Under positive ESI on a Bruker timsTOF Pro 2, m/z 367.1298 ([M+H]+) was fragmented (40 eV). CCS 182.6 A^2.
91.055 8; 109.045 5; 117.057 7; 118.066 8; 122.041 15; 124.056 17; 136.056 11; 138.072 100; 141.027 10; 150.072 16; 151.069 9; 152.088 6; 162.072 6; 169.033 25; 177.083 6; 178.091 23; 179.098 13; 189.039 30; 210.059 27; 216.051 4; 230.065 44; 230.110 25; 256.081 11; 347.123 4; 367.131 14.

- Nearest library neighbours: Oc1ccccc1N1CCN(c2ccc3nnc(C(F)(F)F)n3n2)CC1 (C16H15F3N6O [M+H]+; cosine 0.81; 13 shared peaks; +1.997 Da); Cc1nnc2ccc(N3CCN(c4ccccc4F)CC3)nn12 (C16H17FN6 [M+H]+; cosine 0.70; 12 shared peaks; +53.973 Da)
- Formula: C16H14F4N6
- Ion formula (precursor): C16H15F4N6+
- Major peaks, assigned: 230.065 C8H7F3N5+, 189.039 C6H4F3N4+, 138.072 C8H9FN+
- Sum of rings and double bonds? 11
- Can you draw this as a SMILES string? Fc1ccccc1N1CCN(c2ccc3nnc(C(F)(F)F)n3n2)CC1
